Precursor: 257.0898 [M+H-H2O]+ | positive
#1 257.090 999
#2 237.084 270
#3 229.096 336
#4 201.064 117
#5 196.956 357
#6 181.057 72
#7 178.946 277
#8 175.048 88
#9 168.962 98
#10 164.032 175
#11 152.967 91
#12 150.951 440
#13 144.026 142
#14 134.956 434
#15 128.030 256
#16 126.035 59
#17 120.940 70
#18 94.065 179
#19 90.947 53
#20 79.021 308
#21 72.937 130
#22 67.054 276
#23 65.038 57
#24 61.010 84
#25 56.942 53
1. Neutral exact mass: 274.0929
2. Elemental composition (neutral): C12H13F3N2O2
3. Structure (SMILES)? FC(F)(F)c1cccnc1N1CCCC(C(=O)O)C1
4. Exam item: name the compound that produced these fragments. 1-[3-(trifluoromethyl)pyridin-2-yl]piperidine-3-carboxylic acid
5. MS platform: Orbitrap ID-X
6. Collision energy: stepped or merged NCE 20/30/60
